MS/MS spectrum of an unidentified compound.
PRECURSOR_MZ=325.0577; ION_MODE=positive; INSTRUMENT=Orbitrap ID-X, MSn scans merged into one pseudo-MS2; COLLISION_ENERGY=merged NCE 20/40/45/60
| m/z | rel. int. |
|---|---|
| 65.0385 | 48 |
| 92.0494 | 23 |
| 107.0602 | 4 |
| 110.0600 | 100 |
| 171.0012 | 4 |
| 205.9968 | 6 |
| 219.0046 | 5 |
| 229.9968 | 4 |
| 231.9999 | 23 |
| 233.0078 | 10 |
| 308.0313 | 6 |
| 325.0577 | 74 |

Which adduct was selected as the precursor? [M+H]+
From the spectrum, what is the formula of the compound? C16H12N4S2
Best-matching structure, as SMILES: c1ccc(CNc2ncnc3scc(-c4cccs4)c23)nc1
